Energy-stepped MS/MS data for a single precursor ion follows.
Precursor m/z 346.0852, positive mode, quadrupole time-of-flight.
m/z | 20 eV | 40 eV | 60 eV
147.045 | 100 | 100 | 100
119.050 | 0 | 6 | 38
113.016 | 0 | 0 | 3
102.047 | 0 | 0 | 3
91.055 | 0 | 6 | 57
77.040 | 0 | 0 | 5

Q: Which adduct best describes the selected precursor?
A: [M+H]+
Q: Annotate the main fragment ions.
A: 147.045 C9H7O2+; 119.050 C8H7O+; 91.055 C7H7+
Q: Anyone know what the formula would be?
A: C18H16ClNO4
Q: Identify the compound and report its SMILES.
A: O=C(O)CC(NC(=O)c1ccc2c(c1)CCO2)c1cccc(Cl)c1
